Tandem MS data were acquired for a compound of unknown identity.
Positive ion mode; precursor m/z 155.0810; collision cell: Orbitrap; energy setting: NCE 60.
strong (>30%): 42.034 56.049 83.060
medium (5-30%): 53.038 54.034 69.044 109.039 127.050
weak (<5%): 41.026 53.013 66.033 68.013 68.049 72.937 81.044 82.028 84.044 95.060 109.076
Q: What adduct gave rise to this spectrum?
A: [M+H]+
Q: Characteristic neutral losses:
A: C2H4 (ethylene) to 127.050
Q: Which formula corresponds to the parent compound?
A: C7H10N2O2
Q: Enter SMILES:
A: CCn1ncc(C(=O)O)c1C
Q: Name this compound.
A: 1-Ethyl-5-methyl-1H-pyrazole-4-carboxylic acid
